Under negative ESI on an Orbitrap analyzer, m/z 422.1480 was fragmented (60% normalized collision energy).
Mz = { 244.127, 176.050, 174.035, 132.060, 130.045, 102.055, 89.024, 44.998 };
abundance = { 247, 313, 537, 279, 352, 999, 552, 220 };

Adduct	[M+Cl]-
Neutral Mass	387.1770
Formula	C18H24F3N3O3
Groups	amide, tertiary amine, piperidine, furan, trifluoromethyl
Smiles	O=C(NC1CCN(C(=O)c2ccoc2)CC1)C1CCCN(CC(F)(F)F)C1
